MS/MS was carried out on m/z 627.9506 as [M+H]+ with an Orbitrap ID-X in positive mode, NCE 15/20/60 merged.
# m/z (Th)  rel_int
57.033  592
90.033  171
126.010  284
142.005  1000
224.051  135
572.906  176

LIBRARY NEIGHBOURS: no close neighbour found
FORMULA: C24H17BrCl2FN3O5S
RDBE: 16
SMILES: CCC(=O)NS(=O)(=O)c1ccc(NC(=O)Cc2ccc(Br)c(Oc3cc(Cl)cc(C#N)c3)c2F)c(Cl)c1
NAME: Elsulfavirine
